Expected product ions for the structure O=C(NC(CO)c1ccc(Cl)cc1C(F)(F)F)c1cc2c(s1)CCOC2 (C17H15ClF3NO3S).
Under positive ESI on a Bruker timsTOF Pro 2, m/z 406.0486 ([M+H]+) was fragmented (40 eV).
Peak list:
109.0114 4
111.0268 2 C6H7S+
137.0061 45 C7H5OS+
167.0167 100
175.0126 6 C8H6ClF2+
184.0431 4 C8H10NO2S+
Collision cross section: 190.8
